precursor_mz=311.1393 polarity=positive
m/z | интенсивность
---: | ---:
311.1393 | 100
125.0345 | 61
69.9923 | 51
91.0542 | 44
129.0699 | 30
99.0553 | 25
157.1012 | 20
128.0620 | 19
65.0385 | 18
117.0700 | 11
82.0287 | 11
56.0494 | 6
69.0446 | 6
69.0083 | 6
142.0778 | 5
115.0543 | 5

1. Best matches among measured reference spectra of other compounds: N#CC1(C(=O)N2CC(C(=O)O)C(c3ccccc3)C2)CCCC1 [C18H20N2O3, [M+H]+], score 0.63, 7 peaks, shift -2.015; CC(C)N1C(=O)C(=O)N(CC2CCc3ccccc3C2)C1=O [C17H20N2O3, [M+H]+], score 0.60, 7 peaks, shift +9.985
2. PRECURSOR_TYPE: [M+H]+
3. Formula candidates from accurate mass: C18H18N2O3 (+0.9 ppm), C6H18F4N8S (+2.9 ppm), C14H22F3O2P (+3.5 ppm); 21 CHNOPSFCl formulas within 5 ppm
4. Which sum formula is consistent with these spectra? C18H18N2O3
5. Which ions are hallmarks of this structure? 91.0542 = benzyl/tropylium
6. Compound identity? 2-(5-methyl-3-isoxazolyl)-5-phenylhexahydro-1H-isoindole-1,3(2H)-dione
7. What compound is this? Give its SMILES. Cc1cc(N2C(=O)C3CCC(c4ccccc4)CC3C2=O)no1
8. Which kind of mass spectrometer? Orbitrap ID-X, MSn scans merged into one pseudo-MS2
9. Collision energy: NCE 20/40/45/60 merged
